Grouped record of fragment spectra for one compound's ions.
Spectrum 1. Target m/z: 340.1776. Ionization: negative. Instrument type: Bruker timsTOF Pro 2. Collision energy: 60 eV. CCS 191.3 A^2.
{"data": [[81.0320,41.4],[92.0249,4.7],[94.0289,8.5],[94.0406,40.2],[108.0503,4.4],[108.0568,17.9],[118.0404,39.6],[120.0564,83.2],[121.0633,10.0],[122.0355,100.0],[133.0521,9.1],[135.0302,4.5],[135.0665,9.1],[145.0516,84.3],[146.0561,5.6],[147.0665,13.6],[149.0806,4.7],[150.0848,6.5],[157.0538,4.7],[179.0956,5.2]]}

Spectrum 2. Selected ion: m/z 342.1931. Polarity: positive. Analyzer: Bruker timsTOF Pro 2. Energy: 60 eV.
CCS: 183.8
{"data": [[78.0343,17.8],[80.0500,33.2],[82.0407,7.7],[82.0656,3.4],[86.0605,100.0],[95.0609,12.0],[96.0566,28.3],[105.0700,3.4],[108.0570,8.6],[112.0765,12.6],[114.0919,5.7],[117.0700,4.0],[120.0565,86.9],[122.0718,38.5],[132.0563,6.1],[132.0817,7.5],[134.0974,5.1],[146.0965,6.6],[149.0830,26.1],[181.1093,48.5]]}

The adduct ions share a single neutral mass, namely 341.1849 from 340.1776 as [M-H]-, 341.1858 from 342.1931 as [M+H]+.
1. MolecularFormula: C18H23N5O2
2. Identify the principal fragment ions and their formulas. from the [M-H]- precursor, 145.0516 C7H5N4-, 122.0355 C5H4N3O-, 120.0564 C6H6N3-, 94.0406 C4H4N3-, 81.0320 C5H5O-
3. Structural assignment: COC1CC(c2ncn[nH]2)N(CC(=O)N2CCc3ccccc3C2)C1
